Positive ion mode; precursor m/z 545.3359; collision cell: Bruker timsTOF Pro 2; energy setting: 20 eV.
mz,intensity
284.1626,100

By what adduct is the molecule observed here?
[2M+Na]+
Formula:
C16H23NO2
Note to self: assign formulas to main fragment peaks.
284.1626 C16H23NNaO2+
How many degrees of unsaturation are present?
6
